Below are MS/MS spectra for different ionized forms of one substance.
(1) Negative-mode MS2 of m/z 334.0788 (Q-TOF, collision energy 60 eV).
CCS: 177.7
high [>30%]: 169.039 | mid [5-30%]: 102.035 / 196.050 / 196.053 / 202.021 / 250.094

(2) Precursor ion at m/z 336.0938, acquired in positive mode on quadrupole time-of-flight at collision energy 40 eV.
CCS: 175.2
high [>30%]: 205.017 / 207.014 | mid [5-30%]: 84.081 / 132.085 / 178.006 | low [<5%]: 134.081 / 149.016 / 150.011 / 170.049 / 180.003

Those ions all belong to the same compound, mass 335.0861 from 334.0788 as [M-H]-, 335.0865 from 336.0938 as [M+H]+.
1. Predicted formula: C16H18ClN3OS
2. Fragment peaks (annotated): from the [M+H]+ precursor, 205.017 C10H6ClN2O+, 132.085 C6H14NS+, 84.081 C5H10N+
3. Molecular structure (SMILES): CSCC1CCN(C(=O)c2c[nH]nc2-c2ccccc2Cl)C1
